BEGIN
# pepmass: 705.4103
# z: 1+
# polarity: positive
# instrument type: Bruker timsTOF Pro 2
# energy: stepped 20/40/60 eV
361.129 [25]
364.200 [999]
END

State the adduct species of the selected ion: [2M+Na]+
Assigned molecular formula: C20H27N3O2
Proposed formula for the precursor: C40H54N6NaO4+
